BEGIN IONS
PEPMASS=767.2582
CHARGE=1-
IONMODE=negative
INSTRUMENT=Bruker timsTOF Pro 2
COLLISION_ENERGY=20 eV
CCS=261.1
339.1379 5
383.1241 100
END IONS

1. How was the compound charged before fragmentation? [2M-H]-
2. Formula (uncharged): C20H20N2O6
3. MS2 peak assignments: 383.1241 C20H19N2O6-
4. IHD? 12
